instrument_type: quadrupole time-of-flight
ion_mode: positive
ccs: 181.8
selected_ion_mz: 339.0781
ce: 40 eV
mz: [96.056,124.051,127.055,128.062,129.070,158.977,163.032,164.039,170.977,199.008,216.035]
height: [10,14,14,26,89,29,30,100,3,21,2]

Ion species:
[M+H]+
Neutral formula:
C15H16Cl2N4O
Double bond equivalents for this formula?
9
Output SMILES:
Clc1cccc(Cl)c1C(NC(=O)Cc1nc(C)n[nH]1)C1CC1
